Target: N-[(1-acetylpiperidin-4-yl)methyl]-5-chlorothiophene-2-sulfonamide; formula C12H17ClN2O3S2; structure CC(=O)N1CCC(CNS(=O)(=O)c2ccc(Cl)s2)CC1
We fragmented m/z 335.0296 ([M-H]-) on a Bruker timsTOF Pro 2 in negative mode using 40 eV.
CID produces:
strong (>30%): 80.9811 [C4HS-] 94.9842 299.0547 [C12H15N2O3S2-]
medium (5-30%): 116.9566 [C4H2ClS-] 257.0431 [C10H13N2O2S2-]
weak (<5%): 79.9736 [C4S-] 335.0307 [C12H16ClN2O3S2-]
Ion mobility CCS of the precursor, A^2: 177.2
